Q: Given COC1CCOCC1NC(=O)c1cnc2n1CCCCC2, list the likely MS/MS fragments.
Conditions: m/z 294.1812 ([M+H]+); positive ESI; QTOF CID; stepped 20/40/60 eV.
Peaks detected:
m/z	norm. int.	Annotation
81.0452	23	C4H5N2+
82.0533	30	C4H6N2+
83.0506	23	C5H7O+
107.0246	31	C5H3N2O+
121.0402	67	C6H5N2O+
121.0767	107	C7H9N2+
137.1078	63	C8H13N2+
163.0871	262	C9H11N2O+
180.1138	55	C9H14N3O+
192.1136	77	C10H14N3O+
262.1557	86	C14H20N3O2+
294.1820	1000	C15H24N3O3+
Ion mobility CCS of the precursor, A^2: 174.8
